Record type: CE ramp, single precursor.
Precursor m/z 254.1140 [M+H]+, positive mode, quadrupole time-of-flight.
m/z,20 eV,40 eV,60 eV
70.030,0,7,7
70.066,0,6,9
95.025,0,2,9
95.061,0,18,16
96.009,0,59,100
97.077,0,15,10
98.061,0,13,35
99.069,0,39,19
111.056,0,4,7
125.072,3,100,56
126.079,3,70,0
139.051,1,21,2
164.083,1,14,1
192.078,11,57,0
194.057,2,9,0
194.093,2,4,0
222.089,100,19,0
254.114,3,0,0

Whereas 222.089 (C10H12N3O3+) is the most intense fragment under gentle conditions, 96.009 (C4H2NO2+) prevails under harsh ones.
Formula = C11H15N3O4
Smiles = COCCN1CCN(C(=O)c2ccon2)CC1=O
Name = 1-(2-methoxyethyl)-4-(1,2-oxazole-3-carbonyl)piperazin-2-one
